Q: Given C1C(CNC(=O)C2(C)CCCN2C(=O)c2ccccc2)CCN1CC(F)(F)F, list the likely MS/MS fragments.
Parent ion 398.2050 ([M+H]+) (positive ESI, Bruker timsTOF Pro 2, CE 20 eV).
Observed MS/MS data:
398.206, int 100 C20H27F3N3O2+
188.108, int 93
216.103, int 77 C13H14NO2+
380.196, int 5 C20H25F3N3O+
105.034, int 4
CCS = 182.9
